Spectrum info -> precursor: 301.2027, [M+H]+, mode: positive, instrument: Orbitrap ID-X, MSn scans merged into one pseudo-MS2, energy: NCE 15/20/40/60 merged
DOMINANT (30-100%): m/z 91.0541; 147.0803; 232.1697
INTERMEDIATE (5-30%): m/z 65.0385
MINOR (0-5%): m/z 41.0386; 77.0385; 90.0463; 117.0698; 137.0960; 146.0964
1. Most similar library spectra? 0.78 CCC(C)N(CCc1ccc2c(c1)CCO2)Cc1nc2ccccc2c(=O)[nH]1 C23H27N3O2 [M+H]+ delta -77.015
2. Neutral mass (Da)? 300.1950
3. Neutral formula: C17H24N4O
4. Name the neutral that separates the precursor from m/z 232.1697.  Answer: C2H3N3
5. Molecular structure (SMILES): CC(C)C(Cn1ccnn1)NC(=O)c1ccc(CCC)cc1
